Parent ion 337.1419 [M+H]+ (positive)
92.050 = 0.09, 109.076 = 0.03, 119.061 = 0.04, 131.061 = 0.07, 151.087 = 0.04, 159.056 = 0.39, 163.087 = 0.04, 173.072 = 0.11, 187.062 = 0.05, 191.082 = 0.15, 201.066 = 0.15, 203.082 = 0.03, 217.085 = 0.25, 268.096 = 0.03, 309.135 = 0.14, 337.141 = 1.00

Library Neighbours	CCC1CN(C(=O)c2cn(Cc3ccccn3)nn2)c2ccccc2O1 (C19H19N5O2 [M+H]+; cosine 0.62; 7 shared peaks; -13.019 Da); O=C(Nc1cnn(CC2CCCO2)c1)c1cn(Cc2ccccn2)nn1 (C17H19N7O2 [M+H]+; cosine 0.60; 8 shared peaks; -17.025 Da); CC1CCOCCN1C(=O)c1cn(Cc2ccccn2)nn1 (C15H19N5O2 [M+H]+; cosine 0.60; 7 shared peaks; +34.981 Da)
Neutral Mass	336.1335
Candidate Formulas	C11H22Cl2N8 (+0.5 ppm), C17H16N6O2 (+3.4 ppm), C12H17ClN10 (+6.0 ppm), C12H24F3O5P (+9.8 ppm); 65 CHNOPSFCl formulas within 10 ppm
Formula	C17H16N6O2
Smiles	CC1CN(C(=O)c2cn(Cc3ccccn3)nn2)c2cccnc2O1
Instrument	Bruker timsTOF Pro 2
Collision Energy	20 eV
Ccs	182.5
